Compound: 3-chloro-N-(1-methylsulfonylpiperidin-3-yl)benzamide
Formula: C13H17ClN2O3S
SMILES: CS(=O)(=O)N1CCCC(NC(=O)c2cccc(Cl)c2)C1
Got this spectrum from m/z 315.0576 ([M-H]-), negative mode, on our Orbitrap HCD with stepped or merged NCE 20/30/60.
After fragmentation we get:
abundant, over 30%: 237.0793 [C12H14ClN2O-] 315.0569 [C13H16ClN2O3S-] | less abundant, 5 to 30%: 41.9981 [CNO-] 93.9962 [CH4NO2S-] | low abundance, up to 5%: 63.9619 [O2S-] 78.9854 [CH3O2S-] 125.0714 [C6H9N2O-] 154.0059 [C7H5ClNO-]
